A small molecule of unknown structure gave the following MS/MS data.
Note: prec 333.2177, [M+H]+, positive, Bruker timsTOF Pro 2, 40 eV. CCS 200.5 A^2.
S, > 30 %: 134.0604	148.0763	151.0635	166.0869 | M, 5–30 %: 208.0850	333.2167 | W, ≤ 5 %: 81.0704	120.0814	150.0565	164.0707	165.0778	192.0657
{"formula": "C19H28N2O3", "smiles": "CC1CCCC(NC(=O)COC(=O)c2ccc(N(C)C)cc2)C1C", "name": "[(2,3-dimethylcyclohexyl)carbamoyl]methyl 4-(dimethylamino)benzoate"}
